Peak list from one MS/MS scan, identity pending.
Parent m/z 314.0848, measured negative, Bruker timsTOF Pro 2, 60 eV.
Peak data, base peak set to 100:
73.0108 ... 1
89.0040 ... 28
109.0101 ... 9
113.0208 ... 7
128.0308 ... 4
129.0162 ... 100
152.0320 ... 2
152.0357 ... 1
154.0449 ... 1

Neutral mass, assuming [M-H]-: 314.0848 + 1.0073 = 315.0921 Da.
Only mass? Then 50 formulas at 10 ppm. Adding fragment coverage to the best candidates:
C14H15F2NO5 +0.8 ppm, 100%
C10H17N7OS2 -4.8 ppm, 100%
C12H12F3N5O2 -7.1 ppm, 100%
Both C14H15F2NO5 and C10H17N7OS2 account for the product ions equally. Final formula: C14H15F2NO5 (+0.8 ppm, RDBE 7).
Breaking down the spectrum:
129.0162 C6H3F2O-, loss of C8H11NO4
113.0208 C6H3F2-, loss of C8H11NO5
Formula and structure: C14H15F2NO5; CC(Oc1ccc(F)c(F)c1)C(=O)N1CCOC(C(=O)O)C1
